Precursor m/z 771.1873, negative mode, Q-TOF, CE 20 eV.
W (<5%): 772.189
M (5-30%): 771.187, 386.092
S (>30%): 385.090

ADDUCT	[2M-H]-
NEUTRAL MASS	386.0970
FORMULA	C16H22N2O5S2
PRECURSOR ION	C32H43N4O10S4-
RDBE	7
